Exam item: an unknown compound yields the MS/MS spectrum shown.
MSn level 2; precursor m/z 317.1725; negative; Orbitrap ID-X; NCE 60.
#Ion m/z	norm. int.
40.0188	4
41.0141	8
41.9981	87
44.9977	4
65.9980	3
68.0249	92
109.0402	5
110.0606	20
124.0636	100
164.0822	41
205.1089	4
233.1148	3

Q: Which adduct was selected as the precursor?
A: [M-H]-
Q: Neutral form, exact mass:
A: 318.1804
Q: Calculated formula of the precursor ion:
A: C15H21N6O2-
Q: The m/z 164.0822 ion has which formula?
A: C8H10N3O-
Q: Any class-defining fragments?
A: 41.9981 = cyanate
Q: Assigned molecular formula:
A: C15H22N6O2
Q: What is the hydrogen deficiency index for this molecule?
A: 8
Q: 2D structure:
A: CC(C)c1cc(NC(=O)N2CCC(Cn3ccnn3)CC2)no1
